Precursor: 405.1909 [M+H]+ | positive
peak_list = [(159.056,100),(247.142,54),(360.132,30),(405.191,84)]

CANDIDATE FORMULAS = C21H26F2N4S (-2.5 ppm), C21H23F3N4O (+3.0 ppm), C13H33N4O6PS (-5.5 ppm), C14H33ClN4O5S (-5.9 ppm), C16H32ClF2N2O3P (+7.2 ppm); 119 CHNOPSFCl formulas within 10 ppm
FORMULA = C21H23F3N4O
FRAGMENTS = 360.132 C19H17F3N3O+; 247.142 C12H18F3N2+; 159.056 C9H7N2O+
NEUTRAL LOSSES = C2H7N (dimethylamine or ethylamine) to 360.132
GROUPS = amide, tertiary amine, benzene ring, pyridine, imidazole, trifluoromethyl
SMILES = CN(C)CCN(Cc1ccc(C(F)(F)F)cc1)C(=O)Cc1cn2ccccc2n1
NAME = N-[2-(dimethylamino)ethyl]-2-{imidazo[1,2-a]pyridin-2-yl}-N-{[4-(trifluoromethyl)phenyl]methyl}acetamide
INSTRUMENT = Bruker timsTOF Pro 2
COLLISION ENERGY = 20 eV
CCS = 191.1
